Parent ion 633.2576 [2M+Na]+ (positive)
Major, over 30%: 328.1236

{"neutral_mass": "305.1340", "formula": "C16H17F2N3O", "fragments": "328.1236 C16H17F2N3NaO+", "instrument": "Bruker timsTOF Pro 2", "collision_energy": "20 eV", "ccs": "251.5"}
